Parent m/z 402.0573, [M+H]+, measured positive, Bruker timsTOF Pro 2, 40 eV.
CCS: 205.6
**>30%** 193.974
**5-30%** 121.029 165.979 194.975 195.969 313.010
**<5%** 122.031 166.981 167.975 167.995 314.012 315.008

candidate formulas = C20H14Cl2FN3O (+0.6 ppm), C18H15N3O4S2 (-0.9 ppm), C11H9F6N7OS (+1.7 ppm), C10H21Cl2NO11 (+2.1 ppm), C10H14ClF6N5OS (-2.9 ppm); 215 CHNOPSFCl formulas within 10 ppm
formula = C18H15N3O4S2
fragments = 313.010 C15H9N2O2S2+, 193.974 C8H4NOS2+, 165.979 C7H4NS2+
smiles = O=C(O)CCNC(=O)c1ccc(NC(=O)c2cnc(-c3ccsc3)s2)cc1
